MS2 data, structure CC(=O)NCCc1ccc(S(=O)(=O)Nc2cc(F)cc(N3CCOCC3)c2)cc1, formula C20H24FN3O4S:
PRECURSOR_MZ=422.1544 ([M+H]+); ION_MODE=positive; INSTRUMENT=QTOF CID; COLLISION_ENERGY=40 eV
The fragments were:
| m/z | rel. int. |
|---|---|
| 111.0485 | 29 |
| 138.0598 | 195 |
| 165.0832 | 34 |
| 166.0909 | 47 |
| 167.0985 | 33 |
| 181.0780 | 405 |
| 195.0938 | 76 |
| 196.1015 | 999 |
Collision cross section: 188.9
